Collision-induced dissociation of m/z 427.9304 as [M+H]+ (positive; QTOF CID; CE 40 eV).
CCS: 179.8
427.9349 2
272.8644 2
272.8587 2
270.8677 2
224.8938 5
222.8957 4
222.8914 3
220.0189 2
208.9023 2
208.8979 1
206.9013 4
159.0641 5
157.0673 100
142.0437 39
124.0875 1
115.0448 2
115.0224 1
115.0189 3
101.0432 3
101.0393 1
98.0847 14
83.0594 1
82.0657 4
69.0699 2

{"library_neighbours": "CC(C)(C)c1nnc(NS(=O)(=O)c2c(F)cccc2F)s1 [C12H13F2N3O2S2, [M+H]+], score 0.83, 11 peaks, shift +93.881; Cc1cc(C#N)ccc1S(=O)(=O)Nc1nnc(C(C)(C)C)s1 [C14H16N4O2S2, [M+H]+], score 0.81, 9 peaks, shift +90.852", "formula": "C12H12BrClFN3O2S2", "fragments": "206.9013 C6H2BrClF+; 142.0437 C5H8N3S+", "smiles": "CC(C)(C)c1nnc(NS(=O)(=O)c2c(Cl)cc(F)cc2Br)s1"}
